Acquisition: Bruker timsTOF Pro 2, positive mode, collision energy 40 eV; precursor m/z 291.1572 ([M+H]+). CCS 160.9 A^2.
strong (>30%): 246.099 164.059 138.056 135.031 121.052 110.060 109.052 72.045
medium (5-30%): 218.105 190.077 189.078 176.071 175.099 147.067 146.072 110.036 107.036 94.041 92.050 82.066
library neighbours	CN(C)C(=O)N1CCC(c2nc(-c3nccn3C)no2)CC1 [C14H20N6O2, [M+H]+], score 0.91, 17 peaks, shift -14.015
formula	C13H18N6O2
fragments	246.099 C11H12N5O2+; 175.099 C9H11N4+; 135.031 C5H3N4O+; 121.052 C5H5N4+; 110.060 C6H8NO+; 109.052 C4H5N4+; 107.036 C4H3N4+; 72.045 C3H6NO+
smiles	CN(C)C(=O)N1CCC(c2nc(-c3ncc[nH]3)no2)CC1
